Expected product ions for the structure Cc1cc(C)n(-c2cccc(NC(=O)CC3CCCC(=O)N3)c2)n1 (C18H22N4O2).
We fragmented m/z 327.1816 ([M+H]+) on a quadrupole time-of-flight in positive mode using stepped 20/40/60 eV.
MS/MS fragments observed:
mass/charge   abundance
    98.0609        15.3
   130.0665         2.1
   132.0693         7.5
   147.0905         2.5
   173.0965         2.5
   188.1194        45.2
   230.1298        21.7
   327.1830       100.0
CCS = 172.6
